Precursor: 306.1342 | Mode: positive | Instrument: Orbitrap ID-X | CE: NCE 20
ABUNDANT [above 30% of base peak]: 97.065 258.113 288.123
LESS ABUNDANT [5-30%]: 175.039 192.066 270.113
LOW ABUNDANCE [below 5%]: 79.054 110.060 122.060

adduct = [M+H]+
candidate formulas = C11H22F3NO3S (-1.1 ppm), C13H20FNO6 (-1.8 ppm), C16H19NO5 (+2.0 ppm), C11H20ClN5O3 (+4.8 ppm); 15 CHNOPSFCl formulas within 5 ppm
formula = C16H19NO5
smiles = COc1cccc2cc(C(=O)NCC3(O)CCOCC3)oc12
